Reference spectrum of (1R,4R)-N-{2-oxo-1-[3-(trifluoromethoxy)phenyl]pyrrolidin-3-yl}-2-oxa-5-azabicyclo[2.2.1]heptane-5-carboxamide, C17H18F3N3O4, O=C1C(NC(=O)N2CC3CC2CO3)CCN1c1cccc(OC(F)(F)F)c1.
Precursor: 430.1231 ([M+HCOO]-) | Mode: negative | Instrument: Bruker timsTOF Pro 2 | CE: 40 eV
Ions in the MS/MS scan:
80.053 25
98.062 93 C5H8NO-
167.083 136 C8H11N2O2-
229.059 310 C10H8F3N2O-
285.049 999 C12H8F3N2O3-
317.106 30
384.114 88 C17H17F3N3O4-
Collision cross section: 199.3
